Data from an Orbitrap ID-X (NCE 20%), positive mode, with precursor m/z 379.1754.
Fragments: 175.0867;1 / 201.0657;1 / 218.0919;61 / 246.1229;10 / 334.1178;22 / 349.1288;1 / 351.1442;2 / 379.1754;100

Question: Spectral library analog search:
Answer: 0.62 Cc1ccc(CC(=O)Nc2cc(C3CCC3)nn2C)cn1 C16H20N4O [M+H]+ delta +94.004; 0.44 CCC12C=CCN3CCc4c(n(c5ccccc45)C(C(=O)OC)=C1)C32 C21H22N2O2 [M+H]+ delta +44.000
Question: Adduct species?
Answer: [M+H]+
Question: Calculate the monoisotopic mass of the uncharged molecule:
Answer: 378.1692
Question: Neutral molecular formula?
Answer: C21H22N4O3
Question: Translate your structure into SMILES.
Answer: CCOc1ncc(C)c2c1C(c1ccc(C#N)cc1OC)C(C(N)=O)=C(C)N2
Question: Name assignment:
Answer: Finerenone
